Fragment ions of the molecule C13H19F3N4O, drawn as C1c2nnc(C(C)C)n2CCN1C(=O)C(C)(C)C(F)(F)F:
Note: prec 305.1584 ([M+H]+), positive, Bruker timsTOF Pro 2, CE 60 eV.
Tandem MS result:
Big peaks, 30-100%: 71.0295 [C4H4F+] 91.0357 [C4H5F2+] 138.1032 | Mid-size peaks, 5-30%: 70.0653 [C4H8N+] 110.0718 111.0795 [C7H11O+] 122.0715 [C6H8N3+] 124.0873 [C6H10N3+] 125.0942 151.0977 [C7H11N4+] 165.1138 [C8H13N4+] | Small peaks, 0-5%: 96.0561 [C4H6N3+] 109.0639 [C7H9O+] 123.0665 [C5H7N4+] 123.0798 136.0872 [C7H10N3+]
